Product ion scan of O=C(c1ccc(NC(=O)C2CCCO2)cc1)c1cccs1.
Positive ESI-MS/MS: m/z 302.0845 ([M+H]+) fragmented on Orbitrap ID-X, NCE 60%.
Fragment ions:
[43.054/11.9; 46.995/17.7; 57.070/19.9; 61.010/12.1; 62.018/62.2; 71.049/54.6; 79.021/34.9; 94.065/23.3; 110.989/100.0; 111.026/18.8; 120.044/58.1; 149.012/24.4; 185.059/12.6]
